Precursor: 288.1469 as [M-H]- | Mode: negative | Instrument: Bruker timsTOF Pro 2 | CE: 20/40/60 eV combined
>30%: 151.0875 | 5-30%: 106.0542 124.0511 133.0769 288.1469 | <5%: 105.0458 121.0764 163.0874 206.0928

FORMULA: C14H19N5O2
GROUPS: amide, pyrazole
SMILES: C1COC(c2cn[nH]c2)C(CNC(=O)c2ccnn2C)C1
